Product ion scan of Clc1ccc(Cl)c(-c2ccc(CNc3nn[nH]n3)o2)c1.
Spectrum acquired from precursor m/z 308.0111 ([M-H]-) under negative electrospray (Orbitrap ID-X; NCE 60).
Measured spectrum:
**S (> 30 %)** 229.016, 119.024, 83.023 [CHN5-], 42.009
**M (5–30 %)** 202.005, 193.040, 168.961, 166.029, 41.014, 41.003
**W (≤ 5 %)** 264.993, 165.045
